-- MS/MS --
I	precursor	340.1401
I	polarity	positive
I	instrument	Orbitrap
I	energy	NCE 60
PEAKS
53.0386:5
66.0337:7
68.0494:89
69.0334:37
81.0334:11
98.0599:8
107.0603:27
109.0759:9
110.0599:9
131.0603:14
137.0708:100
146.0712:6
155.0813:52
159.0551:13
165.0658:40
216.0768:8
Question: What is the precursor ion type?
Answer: [M+H]+
Question: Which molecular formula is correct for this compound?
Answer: C17H17N5O3
Question: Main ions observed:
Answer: 165.0658 C8H9N2O2+, 137.0708 C7H9N2O+, 131.0603 C8H7N2+, 107.0603 C6H7N2+, 69.0334 C4H5O+
Question: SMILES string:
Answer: n1ccnc(-c2ccco2)c1CNC(=O)Cn1cnc(C)c(C)c1=O
